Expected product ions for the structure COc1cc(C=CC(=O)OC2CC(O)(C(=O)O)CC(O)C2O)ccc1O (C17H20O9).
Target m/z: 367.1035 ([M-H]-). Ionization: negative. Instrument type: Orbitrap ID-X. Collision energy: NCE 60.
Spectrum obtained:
44.9978 45 CHO2-
59.0135 9 C2H3O2-
67.0186 16 C4H3O-
69.0343 6 C4H5O-
71.0135 6 C3H3O2-
81.0343 5 C5H5O-
83.0499 5 C5H7O-
85.0292 43 C4H5O2-
87.0085 20 C3H3O3-
93.0343 70 C6H5O-
111.0450 9 C6H7O2-
117.0344 6 C8H5O-
127.0399 10 C6H7O3-
134.0372 56 C8H6O2-
173.0453 5 C7H9O5-
191.0559 100 C7H11O6-
